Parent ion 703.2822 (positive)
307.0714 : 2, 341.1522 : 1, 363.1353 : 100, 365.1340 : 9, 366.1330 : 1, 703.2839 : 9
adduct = [2M+Na]+
neutral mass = 340.1457
formula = C16H24N2O4S
instrument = Bruker timsTOF Pro 2
collision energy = 20 eV
ccs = 273.9
